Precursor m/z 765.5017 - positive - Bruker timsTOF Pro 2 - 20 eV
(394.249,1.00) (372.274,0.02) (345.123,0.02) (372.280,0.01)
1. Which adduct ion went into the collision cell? [2M+Na]+
2. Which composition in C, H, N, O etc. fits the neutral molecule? C22H33N3O2
